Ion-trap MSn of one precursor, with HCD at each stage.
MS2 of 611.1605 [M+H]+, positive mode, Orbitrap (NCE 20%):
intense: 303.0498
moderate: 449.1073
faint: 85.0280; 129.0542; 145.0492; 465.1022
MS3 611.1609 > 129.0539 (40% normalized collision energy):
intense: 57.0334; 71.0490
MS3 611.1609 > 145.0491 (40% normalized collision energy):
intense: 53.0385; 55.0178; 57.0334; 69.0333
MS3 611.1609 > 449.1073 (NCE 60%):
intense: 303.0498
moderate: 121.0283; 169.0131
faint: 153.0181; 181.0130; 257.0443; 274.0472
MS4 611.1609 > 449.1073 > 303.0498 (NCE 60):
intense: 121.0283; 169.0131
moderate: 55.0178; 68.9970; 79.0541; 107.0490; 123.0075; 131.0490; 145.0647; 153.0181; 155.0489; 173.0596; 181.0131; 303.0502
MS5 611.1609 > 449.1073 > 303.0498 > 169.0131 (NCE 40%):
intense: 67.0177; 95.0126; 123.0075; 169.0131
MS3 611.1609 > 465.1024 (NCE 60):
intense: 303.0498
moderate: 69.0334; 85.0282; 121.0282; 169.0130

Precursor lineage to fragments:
C27H31O16+ -(C21H22O13)-> C6H9O3+
C27H31O16+ -(C21H22O12)-> C6H9O4+
C27H31O16+ -(C6H10O5)-> C21H21O11+ -(C6H10O4)-> C15H11O7+
C27H31O16+ -(C6H10O4)-> C21H21O12+
formula	C27H30O16
class	Phenylpropanoids and polyketides > Flavonoids
np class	Shikimates and Phenylpropanoids; Flavonoids
smiles	C1(CO)OC(Oc2c(-c3ccc(O)cc3)oc3c(O)c(OC4OC(C)C(O)C(O)C4O)cc(O)c3c2=O)C(O)C(O)C1O
name	Sinocrassoside C1
